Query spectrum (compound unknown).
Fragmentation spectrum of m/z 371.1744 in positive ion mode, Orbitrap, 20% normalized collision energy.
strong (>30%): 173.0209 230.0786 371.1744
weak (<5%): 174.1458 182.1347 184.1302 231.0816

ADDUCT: [M+H-H2O]+
FORMULA: C17H24BF3N2O4
SMILES: CC(C)CC(NC(=O)C(C)(C)NC(=O)c1ccccc1C(F)(F)F)B(O)O
